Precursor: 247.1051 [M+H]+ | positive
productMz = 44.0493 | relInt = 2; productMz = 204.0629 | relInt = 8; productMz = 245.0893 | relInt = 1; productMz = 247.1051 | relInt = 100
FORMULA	C11H13F3N2O
PRECURSOR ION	C11H14F3N2O+
SMILES	FC(F)(F)Oc1ccc(N2CCNCC2)cc1
INSTRUMENT	Orbitrap ID-X
COLLISION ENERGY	NCE 20
